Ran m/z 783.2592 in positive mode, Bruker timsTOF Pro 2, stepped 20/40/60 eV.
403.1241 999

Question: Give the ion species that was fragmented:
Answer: [2M+Na]+
Question: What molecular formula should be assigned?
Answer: C19H19F3N2O3
Question: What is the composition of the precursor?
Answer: C38H38F6N4NaO6+
